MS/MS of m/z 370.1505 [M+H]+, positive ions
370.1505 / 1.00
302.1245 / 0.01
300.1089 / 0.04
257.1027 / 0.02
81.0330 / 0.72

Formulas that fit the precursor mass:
C18H19N5O4 (-1.3 ppm), C17H27Cl2F2NO (-1.5 ppm), C17H23NO8 (+2.3 ppm), C18H25ClFN3S (-2.6 ppm), C12H24ClN5O6 (+4.6 ppm); 38 CHNOPSFCl formulas within 5 ppm
State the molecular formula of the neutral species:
C18H19N5O4
Assigned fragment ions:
300.1089 C14H14N5O3+; 81.0330 C5H5O+
Determine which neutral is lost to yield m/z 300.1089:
C4H6O
Molecular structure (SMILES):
CC(=O)C(C)n1c(=O)c2c(nc3n(Cc4ccco4)c(C)cn23)n(C)c1=O
Instrument:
Orbitrap ID-X
Collision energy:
NCE 20
